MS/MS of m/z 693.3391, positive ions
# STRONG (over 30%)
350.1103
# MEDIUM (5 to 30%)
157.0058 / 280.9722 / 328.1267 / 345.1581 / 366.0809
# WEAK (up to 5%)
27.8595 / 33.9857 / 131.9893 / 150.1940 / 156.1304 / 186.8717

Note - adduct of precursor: [2M+Na]+
MolecularFormula: C19H21N5O
Can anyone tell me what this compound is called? N-methyl-N-[2-(propan-2-yl)phenyl]-2-[4-(1H-1,2,3,4-tetrazol-1-yl)phenyl]acetamide
Structure, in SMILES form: CC(C)c1ccccc1N(C)C(=O)Cc1ccc(-n2cnnn2)cc1
Instrument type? Bruker timsTOF Pro 2
Which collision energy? 20/40/60 eV combined
CCS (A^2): 235.1
